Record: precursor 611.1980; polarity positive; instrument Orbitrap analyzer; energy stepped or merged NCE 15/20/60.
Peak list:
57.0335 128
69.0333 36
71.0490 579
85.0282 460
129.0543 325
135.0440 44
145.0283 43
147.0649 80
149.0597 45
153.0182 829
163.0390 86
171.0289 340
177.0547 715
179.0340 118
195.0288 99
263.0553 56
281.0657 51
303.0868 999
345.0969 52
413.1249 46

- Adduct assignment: [M+H]+
- Which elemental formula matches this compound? C28H34O15
- Deduced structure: COc1ccc(C2CC(=O)c3c(O)cc(OC4OC(COC5OC(C)C(O)C(O)C5O)C(O)C(O)C4O)cc3O2)cc1O
- Name: hesperidin
